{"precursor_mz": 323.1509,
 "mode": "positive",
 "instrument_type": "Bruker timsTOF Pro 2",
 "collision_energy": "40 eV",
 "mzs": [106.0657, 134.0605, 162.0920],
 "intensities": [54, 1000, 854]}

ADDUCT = [M+H]+
FORMULA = C18H18N4O2
FRAGMENTS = 162.0920 C10H12NO+, 134.0605 C8H8NO+, 106.0657 C7H8N+
SMILES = C1(NC(=O)c2cccc3[nH]ncc23)CCCOC1c1ccncc1
